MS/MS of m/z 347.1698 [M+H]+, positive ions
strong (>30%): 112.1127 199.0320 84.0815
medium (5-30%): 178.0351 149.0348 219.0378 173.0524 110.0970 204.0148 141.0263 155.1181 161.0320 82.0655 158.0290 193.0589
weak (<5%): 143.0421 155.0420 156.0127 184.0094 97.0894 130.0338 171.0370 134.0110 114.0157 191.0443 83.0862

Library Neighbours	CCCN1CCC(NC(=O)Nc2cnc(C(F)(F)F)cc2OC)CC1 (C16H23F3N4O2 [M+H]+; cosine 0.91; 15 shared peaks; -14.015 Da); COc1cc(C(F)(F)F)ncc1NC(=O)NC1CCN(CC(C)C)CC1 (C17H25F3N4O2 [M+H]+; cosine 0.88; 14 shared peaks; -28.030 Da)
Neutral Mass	346.1617
Candidate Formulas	C15H21F3N4O2 (+2.5 ppm), C13H26N6OS2 (+4.5 ppm), C12H25F3N4O2S (-7.2 ppm), C18H18N8 (-8.4 ppm); 57 CHNOPSFCl formulas within 10 ppm
Formula	C15H21F3N4O2
Diagnostic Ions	84.0815 = tetrahydropyridinium (piperidine type)
Groups	methoxy, tertiary amine, urea, pyridine, piperidine, trifluoromethyl
Smiles	CCN1CCC(NC(=O)Nc2cnc(C(F)(F)F)cc2OC)CC1
Name	3-(1-ethylpiperidin-4-yl)-1-[4-methoxy-6-(trifluoromethyl)pyridin-3-yl]urea
Instrument	Bruker timsTOF Pro 2
Collision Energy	60 eV
Ccs	182.3
